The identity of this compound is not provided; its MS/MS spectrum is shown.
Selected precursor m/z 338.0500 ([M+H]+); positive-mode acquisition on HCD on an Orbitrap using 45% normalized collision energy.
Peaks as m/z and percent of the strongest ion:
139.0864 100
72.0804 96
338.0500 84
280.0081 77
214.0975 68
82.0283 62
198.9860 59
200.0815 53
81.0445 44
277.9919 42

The [M+H]+ assignment implies a neutral mass of 338.0500 - 1.0073 = 337.0427 Da.
Elemental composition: C14H16BrN3O2, +0.4 ppm, RDBE 8.
Diagnostic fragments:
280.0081 C11H11BrN3O+, loss of C3H6O
277.9919 C11H9BrN3O+, loss of C3H8O
214.0975 C12H12N3O+, loss of C2H5BrO
200.0815 C11H10N3O+, loss of C3H7BrO
81.0445 C4H5N2+, loss of C10H12BrNO2
72.0804 C4H10N+, loss of C10H7BrN2O2
Cleavage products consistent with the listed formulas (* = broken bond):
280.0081 *N(C)c1cc(Oc2ccccc2Br)ncn1
277.9919 *N(C)c1cc(Oc2ccccc2Br)ncn1
214.0975 *CN(C)c1cc(Oc2ccccc2*)ncn1
200.0815 *c1ccccc1Oc1cc(N(*)C)ncn1
The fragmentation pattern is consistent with CC(O)CN(C)c1cc(Oc2ccccc2Br)ncn1, formula C14H16BrN3O2.
